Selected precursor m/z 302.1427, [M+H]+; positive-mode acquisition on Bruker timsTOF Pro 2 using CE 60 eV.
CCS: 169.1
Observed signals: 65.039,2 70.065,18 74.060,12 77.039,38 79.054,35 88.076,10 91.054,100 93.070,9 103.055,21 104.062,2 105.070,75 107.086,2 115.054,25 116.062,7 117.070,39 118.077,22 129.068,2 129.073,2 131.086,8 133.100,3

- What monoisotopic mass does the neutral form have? 301.1348
- Which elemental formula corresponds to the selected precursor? C14H24NO4S+
- Determine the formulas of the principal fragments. 117.070 C9H9+; 79.054 C6H7+; 77.039 C6H5+
- Annotate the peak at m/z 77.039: C6H5+
- Which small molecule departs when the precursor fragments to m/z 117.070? C5H15NO4S
- What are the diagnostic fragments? 77.039 = phenyl
- Best-fit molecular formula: C14H23NO4S
- Number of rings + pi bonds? 4
- Substructures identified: alcohol, sulfonamide, benzene ring
- Propose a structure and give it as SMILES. CC(C)(C)c1ccc(S(=O)(=O)N(CCO)CCO)cc1
